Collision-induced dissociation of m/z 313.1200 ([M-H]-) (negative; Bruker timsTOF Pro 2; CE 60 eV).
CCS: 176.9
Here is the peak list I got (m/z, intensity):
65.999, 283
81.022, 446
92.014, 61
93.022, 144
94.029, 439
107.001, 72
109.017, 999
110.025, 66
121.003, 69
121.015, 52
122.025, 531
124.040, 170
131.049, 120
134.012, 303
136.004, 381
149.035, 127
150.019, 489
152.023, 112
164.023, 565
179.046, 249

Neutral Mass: 314.1267
Formula: C17H18N2O4
Fragments: 164.023 C7H4N2O3-, 150.019 C7H4NO3-, 136.004 C6H2NO3-, 134.012 C6H2N2O2-, 122.025 C6H4NO2-, 109.017 C5H3NO2-, 94.029 C5H4NO-, 81.022 C4H3NO-
Smiles: COc1cc(=O)[nH]cc1C(=O)N1CCCC1c1ccc(O)cc1
